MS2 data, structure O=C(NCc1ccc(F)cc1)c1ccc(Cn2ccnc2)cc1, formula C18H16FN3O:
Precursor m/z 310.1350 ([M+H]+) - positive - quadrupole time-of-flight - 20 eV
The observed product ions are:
[310.136,100] C18H17FN3O+ | [242.098,94] C15H13FNO+ | [214.103,10] C14H13FN+ | [124.056,9] C7H7FN+ | [91.054,16] C7H7+
